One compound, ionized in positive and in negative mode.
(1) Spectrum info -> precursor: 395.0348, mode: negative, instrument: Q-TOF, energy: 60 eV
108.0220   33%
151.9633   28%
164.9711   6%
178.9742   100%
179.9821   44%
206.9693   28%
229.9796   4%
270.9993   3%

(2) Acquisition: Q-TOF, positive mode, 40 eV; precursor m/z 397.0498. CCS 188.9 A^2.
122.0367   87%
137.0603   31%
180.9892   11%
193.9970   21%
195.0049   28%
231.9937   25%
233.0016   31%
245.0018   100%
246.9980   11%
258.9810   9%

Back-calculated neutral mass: 396.0421 from 395.0348 as [M-H]-, 396.0425 from 397.0498 as [M+H]+.
formula	C17H14F2N2O3S2
fragments	from the [M-H]- precursor, 206.9693 C8H3N2OS2-, 179.9821 C7H4N2S2-, 178.9742 C7H3N2S2-, 164.9711 C7H3NS2-, 108.0220 C6H4O2-
smiles	COc1ccccc1OCC(=O)Nc1nc2ccc(SC(F)F)cc2s1
